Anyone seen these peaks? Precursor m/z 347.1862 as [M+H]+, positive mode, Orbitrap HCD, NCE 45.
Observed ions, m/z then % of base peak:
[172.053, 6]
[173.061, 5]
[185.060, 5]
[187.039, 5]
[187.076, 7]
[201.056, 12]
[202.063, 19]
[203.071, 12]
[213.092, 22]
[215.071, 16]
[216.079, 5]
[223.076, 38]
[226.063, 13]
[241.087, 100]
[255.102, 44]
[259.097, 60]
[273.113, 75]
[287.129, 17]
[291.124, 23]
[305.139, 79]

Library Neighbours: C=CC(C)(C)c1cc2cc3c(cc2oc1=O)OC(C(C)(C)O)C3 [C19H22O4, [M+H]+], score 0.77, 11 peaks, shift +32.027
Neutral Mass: 346.1780
Candidate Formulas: C11H28FN4O5P (+2.3 ppm), C20H26O5 (+2.6 ppm), C18H31FOS2 (-3.2 ppm); 22 CHNOPSFCl formulas within 5 ppm
Formula: C20H26O5
Fragments: 305.139 C17H21O5+, 273.113 C16H17O4+, 241.087 C15H13O3+
Class: Phenylpropanoids and polyketides > Coumarins and derivatives
Smiles: C=CC(C)(C)c1cc2cc(CC(O)C(C)(C)O)c(OC)cc2oc1=O
Name: Swietenocoumarin I
